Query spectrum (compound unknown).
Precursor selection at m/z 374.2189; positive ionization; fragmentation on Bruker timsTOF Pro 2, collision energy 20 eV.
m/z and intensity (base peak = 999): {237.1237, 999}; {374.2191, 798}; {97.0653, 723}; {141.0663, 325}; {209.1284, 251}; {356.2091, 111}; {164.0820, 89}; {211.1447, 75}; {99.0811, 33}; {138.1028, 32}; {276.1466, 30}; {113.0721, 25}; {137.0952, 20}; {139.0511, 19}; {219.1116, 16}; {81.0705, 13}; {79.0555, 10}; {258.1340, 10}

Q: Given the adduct [M+H]+, what is the neutral mass? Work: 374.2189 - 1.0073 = 373.2116 Da.
Filtering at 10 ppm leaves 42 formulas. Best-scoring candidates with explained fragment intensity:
C19H27N5O3 +0.6 ppm, 100%
C16H28FN5O4 -2.4 ppm, 99%
C14H28ClN9O +2.9 ppm, 100%
C13H28N9O2P +3.4 ppm, 99%
C17H32N3O4P -3.8 ppm, 99%
Fragment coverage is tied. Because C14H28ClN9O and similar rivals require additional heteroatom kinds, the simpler C19H27N5O3 is chosen (+0.6 ppm; RDBE 9).
Interpreting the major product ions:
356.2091 C19H26N5O2+, loss of water (H2O)
237.1237 C12H17N2O3+, loss of C7H11N3
211.1447 C11H19N2O2+, loss of C8H9N3O
209.1284 C11H17N2O2+, loss of C8H11N3O
164.0820 C8H10N3O+, loss of C11H18N2O2
141.0663 C6H9N2O2+, loss of C13H19N3O
138.1028 C7H12N3+, loss of C12H16N2O3
99.0811 C6H11O+, loss of C13H17N5O2
97.0653 C6H9O+, loss of C13H19N5O2
Candidate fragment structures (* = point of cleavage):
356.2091 *CCCCC(*)COc1c(C(=O)NCc2cc(C)nc(C)n2)c(C)nn1C
237.1237 *C(=O)c1c(C)nn(C)c1OCC1CCCCO1
211.1447 *c1c(C)nn(C)c1OCC1CCCCO1
209.1284 *c1c(C)nn(C)c1OCC1CCCCO1
Compound: N-[(2,6-dimethylpyrimidin-4-yl)methyl]-1,3-dimethyl-5-[(oxan-2-yl)methoxy]-1H-pyrazole-4-carboxamide. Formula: C19H27N5O3. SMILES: Cc1cc(CNC(=O)c2c(C)nn(C)c2OCC2CCCCO2)nc(C)n1.
